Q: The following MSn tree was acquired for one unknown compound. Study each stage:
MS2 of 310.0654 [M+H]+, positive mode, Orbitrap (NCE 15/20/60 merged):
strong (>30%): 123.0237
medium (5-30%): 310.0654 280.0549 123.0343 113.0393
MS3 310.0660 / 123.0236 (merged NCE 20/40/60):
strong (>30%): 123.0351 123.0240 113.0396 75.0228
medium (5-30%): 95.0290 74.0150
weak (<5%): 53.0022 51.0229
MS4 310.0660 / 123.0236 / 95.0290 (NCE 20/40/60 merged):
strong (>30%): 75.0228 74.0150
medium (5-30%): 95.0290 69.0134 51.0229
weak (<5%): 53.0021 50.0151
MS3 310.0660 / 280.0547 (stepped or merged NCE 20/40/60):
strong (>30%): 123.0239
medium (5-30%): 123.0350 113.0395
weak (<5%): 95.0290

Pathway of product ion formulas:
C13H13FN3O3S+, minus C6H9N3O2S gives C7H4FO+, minus CO gives C6H4F+
C13H13FN3O3S+, minus CH2O gives C12H11FN3O2S+
FORMULA	C13H12FN3O3S
SMILES	CSc1nnc(C)c(=O)n1COC(=O)c1cccc(F)c1
